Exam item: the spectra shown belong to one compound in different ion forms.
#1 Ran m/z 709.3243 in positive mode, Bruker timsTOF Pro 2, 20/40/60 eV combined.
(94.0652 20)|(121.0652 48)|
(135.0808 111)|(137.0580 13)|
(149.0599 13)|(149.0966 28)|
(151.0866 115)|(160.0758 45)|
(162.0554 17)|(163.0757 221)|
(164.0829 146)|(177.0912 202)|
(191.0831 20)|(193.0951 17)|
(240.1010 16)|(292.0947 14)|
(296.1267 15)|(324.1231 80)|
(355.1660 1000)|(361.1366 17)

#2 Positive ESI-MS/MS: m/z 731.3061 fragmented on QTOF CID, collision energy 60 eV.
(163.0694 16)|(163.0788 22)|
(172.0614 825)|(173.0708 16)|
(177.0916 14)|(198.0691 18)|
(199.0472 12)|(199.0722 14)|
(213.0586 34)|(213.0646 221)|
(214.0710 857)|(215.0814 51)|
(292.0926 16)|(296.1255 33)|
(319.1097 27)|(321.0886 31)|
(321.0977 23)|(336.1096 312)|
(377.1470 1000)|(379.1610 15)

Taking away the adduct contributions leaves 354.1585 from 709.3243 as [2M+H]+, 354.1584 from 731.3061 as [2M+Na]+.
FORMULA	C20H22N2O4
FRAGMENTS	from the [2M+Na]+ precursor, 377.1470 C20H22N2NaO4+; 213.0646 C10H10N2NaO2+
SMILES	C=CCc1cc(OC)ccc1OCC(=O)Nc1cccc(C(=O)NC)c1
